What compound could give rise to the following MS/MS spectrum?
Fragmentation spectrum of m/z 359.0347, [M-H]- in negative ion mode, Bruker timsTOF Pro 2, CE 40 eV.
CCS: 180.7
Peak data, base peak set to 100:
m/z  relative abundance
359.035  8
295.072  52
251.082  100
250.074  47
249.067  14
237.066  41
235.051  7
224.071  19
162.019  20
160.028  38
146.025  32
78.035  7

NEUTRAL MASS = 360.0416
PRECURSOR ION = C16H11N2O6S-
FRAGMENTS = 146.025 C8H4NO2-
FORMULA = C16H12N2O6S
RDBE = 12
GROUPS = carboxylic acid; imide; aniline nitrogen; sulfonamide; benzene ring
SMILES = O=C(O)Cc1ccc(NS(=O)(=O)c2ccc3c(c2)C(=O)NC3=O)cc1
NAME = 2-[4-(1,3-dioxo-2,3-dihydro-1H-isoindole-5-sulfonamido)phenyl]acetic acid
